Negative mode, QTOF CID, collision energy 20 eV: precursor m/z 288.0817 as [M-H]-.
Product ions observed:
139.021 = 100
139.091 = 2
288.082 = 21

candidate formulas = C14H12F5N (0.0 ppm), C6H17ClFN7OS (+0.7 ppm), C14H15N3O2S (+1.7 ppm), C9H21FNO4PS (-8.0 ppm), C8H20ClN3O4S (+9.2 ppm); 41 CHNOPSFCl formulas within 10 ppm
formula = C14H15N3O2S
rdbe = 9
name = methyl 4-{[(5-cyclopropyl-4H-1,2,4-triazol-3-yl)sulfanyl]methyl}benzoate
smiles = COC(=O)c1ccc(CSc2nnc(C3CC3)[nH]2)cc1
